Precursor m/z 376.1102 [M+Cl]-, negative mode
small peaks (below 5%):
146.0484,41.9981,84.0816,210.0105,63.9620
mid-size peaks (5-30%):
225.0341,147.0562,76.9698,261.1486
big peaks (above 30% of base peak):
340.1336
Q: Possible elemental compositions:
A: C15H23N3O4S (-0.4 ppm), C18H19F4NO (+1.5 ppm), C16H24NO5P (+4.7 ppm); 26 CHNOPSFCl formulas within 5 ppm
Q: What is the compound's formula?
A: C15H23N3O4S
Q: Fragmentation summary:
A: 340.1336 C15H22N3O4S-, 261.1486 C14H19N3O2-, 225.0341 C9H9N2O3S-, 147.0562 C8H7N2O-, 76.9698 CHO2S-
Q: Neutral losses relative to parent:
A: ClH (hydrogen chloride) to 340.1336
Q: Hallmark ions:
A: 41.9981 = cyanate
Q: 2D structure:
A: N(Cc1cccc(NS(C)(=O)=O)c1)C(=O)N1CCCOC(C)C1
Q: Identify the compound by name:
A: N-[(3-methanesulfonamidophenyl)methyl]-2-methyl-1,4-oxazepane-4-carboxamide
Q: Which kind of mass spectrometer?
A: Orbitrap ID-X
Q: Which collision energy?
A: merged NCE 15/20/60
